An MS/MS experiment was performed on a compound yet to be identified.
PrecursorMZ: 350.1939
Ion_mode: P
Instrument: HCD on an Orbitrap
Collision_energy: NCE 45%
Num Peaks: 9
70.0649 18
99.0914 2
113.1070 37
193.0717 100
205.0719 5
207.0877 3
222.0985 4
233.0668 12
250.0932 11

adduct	[M+H]+
formula	C15H23N7O3
groups	amide; tertiary amine; piperazine; imidazole; pyrimidine
smiles	c12nc(CN3CCN(C)CC3)n(CC(N)=O)c1c(=O)n(C)c(=O)n2C
